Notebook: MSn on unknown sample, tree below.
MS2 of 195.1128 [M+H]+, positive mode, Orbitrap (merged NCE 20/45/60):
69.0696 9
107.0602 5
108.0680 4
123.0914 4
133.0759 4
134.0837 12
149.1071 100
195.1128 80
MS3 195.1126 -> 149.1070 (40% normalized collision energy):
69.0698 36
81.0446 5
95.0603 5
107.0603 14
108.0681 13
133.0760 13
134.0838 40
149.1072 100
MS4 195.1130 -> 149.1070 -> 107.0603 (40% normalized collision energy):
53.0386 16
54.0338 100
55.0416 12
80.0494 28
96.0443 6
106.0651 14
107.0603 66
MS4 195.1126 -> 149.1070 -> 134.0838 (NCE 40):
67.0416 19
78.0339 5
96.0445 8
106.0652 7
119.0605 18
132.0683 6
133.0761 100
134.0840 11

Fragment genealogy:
C10H15N2O2+ -(CH2O2)-> C9H13N2+ -(C3H6)-> C6H7N2+
C10H15N2O2+ -(CH2O2)-> C9H13N2+ -(CH3)-> C8H10N2+
Deduce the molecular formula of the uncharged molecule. C10H14N2O2
Which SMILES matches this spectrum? CC1CCCn2c(CC(=O)O)cnc21
